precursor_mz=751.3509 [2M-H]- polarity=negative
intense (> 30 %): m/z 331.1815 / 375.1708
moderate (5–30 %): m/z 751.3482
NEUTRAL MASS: 376.1787
FORMULA: C23H24N2O3
RDBE: 13
GROUPS: carboxylic acid; amide; benzene ring; indole; piperidine
SMILES: Cc1cccc2c(CC(=O)N3CCC(C(=O)O)(c4ccccc4)CC3)c[nH]c12
INSTRUMENT: Bruker timsTOF Pro 2
COLLISION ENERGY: 20 eV
CCS: 270.9
